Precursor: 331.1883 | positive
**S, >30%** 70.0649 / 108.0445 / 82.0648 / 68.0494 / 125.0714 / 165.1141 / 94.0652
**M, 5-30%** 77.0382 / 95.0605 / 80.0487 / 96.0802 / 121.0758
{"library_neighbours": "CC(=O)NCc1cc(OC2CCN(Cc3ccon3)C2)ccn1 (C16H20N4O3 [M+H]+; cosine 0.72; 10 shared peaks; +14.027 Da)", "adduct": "[M+H]+", "formula": "C16H22N6O2", "smiles": "C(NC(C)=O)c1cc(OC2CCN(Cc3cn(C)nn3)C2)ccn1", "instrument": "Bruker timsTOF Pro 2", "collision_energy": "60 eV", "ccs": "172.9"}
